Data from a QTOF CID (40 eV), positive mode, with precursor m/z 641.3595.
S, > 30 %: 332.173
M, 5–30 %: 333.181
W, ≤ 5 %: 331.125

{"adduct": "[2M+Na]+", "formula": "C19H23N3O", "fragments": "332.173 C19H23N3NaO+", "smiles": "O=C(NC1CCCCC1)c1cccc(NCc2ccccn2)c1"}
